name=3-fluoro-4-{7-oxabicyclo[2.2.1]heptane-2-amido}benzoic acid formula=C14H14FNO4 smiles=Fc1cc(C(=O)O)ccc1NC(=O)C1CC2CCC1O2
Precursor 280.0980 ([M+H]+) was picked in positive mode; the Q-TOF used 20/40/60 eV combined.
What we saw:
77.039 (0.46)
79.055 (0.61)
81.034 (0.32)
81.071 (0.16) C6H9+
83.031 (0.06)
95.050 (0.06)
97.065 (0.44) C6H9O+
99.026 (0.07)
106.029 (0.15) C6H4NO+
107.050 (0.09)
110.040 (0.11) C6H5FN+
125.060 (0.25) C7H9O2+
126.036 (0.21) C6H5FNO+
138.036 (1.00) C7H5FNO+
154.030 (0.29) C7H5FNO2+
156.047 (0.04) C7H7FNO2+
182.025 (0.11) C8H5FNO3+
234.093 (0.05) C13H13FNO2+
262.088 (0.06) C14H13FNO3+
280.099 (0.07) C14H15FNO4+
CCS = 164.5
